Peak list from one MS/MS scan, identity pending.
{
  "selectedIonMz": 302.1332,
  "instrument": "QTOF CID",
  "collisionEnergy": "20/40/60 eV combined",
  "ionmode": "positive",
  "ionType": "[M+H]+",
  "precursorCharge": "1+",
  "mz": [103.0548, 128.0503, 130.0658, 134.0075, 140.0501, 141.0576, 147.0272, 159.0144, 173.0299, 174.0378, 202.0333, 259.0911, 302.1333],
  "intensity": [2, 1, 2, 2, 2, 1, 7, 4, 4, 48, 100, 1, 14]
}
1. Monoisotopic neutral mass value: 301.1249
2. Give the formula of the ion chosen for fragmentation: C16H20N3OS+
3. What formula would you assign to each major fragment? 202.0333 C11H8NOS+; 174.0378 C10H8NS+; 159.0144 C9H5NS+
4. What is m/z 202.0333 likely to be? C11H8NOS+
5. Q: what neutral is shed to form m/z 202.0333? C5H12N2
6. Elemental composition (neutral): C16H19N3OS
7. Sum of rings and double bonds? 9
8. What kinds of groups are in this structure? amide, tertiary amine, benzene ring, piperazine, thiazole
9. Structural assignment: Cc1csc(-c2ccc(C(=O)N3CCN(C)CC3)cc2)n1
